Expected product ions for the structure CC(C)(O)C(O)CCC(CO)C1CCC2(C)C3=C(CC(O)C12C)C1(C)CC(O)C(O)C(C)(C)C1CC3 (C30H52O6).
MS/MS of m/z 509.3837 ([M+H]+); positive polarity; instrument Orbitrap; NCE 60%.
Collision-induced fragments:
mz,intensity,formula
55.0541,32,C4H7+
69.0697,35,C5H9+
81.0697,47,C6H9+
93.0697,62,C7H9+
95.0854,82,C7H11+
105.0697,59,C8H9+
107.0854,100,C8H11+
109.1011,73,C8H13+
119.0855,82,C9H11+
121.1011,65,C9H13+
133.1012,67,C10H13+
145.1013,53,C11H13+
147.1169,46,C11H15+
157.1012,51,C12H13+
159.1169,86,C12H15+
171.1171,55,C13H15+
173.1328,55,C13H17+
185.1328,40,C14H17+
199.1484,42,C15H19+
213.1644,32,C16H21+
